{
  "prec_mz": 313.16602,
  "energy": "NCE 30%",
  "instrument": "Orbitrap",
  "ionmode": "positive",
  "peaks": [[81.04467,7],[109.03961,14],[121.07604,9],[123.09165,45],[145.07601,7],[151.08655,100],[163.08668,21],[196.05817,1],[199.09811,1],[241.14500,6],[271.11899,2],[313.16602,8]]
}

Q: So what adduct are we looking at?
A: [M+H]+
Q: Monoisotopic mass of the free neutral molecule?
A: 312.1586
Q: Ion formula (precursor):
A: C17H21N4O2+
Q: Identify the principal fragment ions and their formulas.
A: 163.08668 C9H11N2O+; 151.08655 C8H11N2O+; 123.09165 C7H11N2+; 121.07604 C7H9N2+; 109.03961 C5H5N2O+
Q: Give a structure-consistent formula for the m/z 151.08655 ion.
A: C8H11N2O+
Q: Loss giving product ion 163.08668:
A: C8H10N2O
Q: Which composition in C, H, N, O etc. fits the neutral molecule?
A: C17H20N4O2
Q: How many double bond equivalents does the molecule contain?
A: 10
Q: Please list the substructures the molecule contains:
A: amide, lactam, benzene ring, pyrazole
Q: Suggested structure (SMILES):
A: CC(C)n1ccc(CC(=O)N2CCC(=O)Nc3ccccc32)n1
